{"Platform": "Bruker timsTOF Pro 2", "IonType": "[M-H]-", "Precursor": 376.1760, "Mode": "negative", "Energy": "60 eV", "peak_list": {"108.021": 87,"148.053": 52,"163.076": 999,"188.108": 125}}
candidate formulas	C20H27NO6 (-1.5 ppm), C12H25FN9O2P (-5.3 ppm), C15H29Cl2N7 (-7.6 ppm), C15H27N3O8 (+9.2 ppm); 60 CHNOPSFCl formulas within 10 ppm
formula	C20H27NO6
groups	carboxylic acid, amide, benzene ring
smiles	CC1(C)Cc2cccc(OCC(=O)N(CCC(=O)O)C3CCOCC3)c2O1
